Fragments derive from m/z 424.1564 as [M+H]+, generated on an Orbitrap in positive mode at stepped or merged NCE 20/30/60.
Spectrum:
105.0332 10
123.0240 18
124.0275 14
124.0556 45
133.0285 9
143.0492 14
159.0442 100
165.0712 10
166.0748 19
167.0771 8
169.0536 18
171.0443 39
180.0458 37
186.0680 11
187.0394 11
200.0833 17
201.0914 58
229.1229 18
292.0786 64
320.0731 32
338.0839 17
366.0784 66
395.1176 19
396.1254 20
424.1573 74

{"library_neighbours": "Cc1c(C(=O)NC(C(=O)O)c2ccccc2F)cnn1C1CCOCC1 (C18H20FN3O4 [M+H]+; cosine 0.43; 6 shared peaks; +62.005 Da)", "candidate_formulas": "C11H21F4N7O6 (+0.4 ppm), C17H22FN7O3S (+0.6 ppm), C24H22FNO5 (+2.2 ppm); 87 CHNOPSFCl formulas within 5 ppm", "formula": "C24H22FNO5", "fragments": "396.1254 C22H19FNO5+; 395.1176 C22H18FNO5+; 366.0784 C20H13FNO5+; 320.0731 C19H11FNO3+; 201.0914 C13H13O2+; 180.0458 C9H7FNO2+; 124.0556 C7H7FN+; 123.0240 C7H4FO+", "rdbe": "14", "smiles": "CCOc1c2c(c(OCC)c3ccccc13)C(=O)N(c1ccc(CC(=O)O)c(F)c1)C2"}
